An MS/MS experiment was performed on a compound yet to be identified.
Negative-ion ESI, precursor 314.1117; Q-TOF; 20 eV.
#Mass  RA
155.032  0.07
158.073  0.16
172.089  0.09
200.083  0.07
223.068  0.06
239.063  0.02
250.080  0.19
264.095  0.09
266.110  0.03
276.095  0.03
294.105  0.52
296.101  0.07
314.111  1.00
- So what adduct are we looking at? [M-H]-
- Which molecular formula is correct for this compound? C17H15F2N3O
- Contained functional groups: aniline nitrogen; benzene ring; morpholine; imidazole; aryl fluoride
- Resolved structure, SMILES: Fc1ccc(C2CN(c3nc4ccccc4[nH]3)CCO2)c(F)c1
